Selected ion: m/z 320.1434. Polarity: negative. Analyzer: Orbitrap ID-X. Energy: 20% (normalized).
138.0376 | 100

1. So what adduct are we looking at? [M-H]-
2. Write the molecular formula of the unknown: C16H23N3O2S
3. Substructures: amide, lactam, tertiary amine, thioether, benzene ring
4. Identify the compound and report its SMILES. Cc1ccc2c(c1)NC(=O)C(CC(=O)NCCCN(C)C)S2
